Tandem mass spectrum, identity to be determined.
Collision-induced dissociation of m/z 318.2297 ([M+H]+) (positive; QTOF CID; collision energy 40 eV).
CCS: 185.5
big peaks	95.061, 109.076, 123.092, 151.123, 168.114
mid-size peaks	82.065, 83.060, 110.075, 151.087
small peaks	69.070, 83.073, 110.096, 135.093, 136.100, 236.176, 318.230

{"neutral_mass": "317.2216", "precursor_ion": "C17H28N5O+", "fragments": "168.114 C8H14N3O+, 151.123 C9H15N2+, 151.087 C8H11N2O+, 123.092 C7H11N2+, 109.076 C6H9N2+, 95.061 C5H7N2+, 83.060 C4H7N2+, 82.065 C5H8N+", "formula": "C17H27N5O", "rdbe": "7", "groups": "amide, pyrazole", "smiles": "Cc1nn(C)c(C)c1CC(=O)NC(c1cnn(C)c1)C(C)(C)C"}
